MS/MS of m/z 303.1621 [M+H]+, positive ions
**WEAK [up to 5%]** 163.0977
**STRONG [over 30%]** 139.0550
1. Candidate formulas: C15H26O4S (-1.2 ppm), C16H19FN4O (+1.8 ppm), C8H23FN6O3S (+3.9 ppm); 10 CHNOPSFCl formulas within 5 ppm
2. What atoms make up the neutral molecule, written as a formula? C16H19FN4O
3. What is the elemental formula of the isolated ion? C16H20FN4O+
4. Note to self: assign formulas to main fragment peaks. 139.0550 C8H8FO+
5. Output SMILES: COc1ccc(CN2CCN(c3ncccn3)CC2)cc1F
6. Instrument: Orbitrap ID-X
7. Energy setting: 30% (normalized)
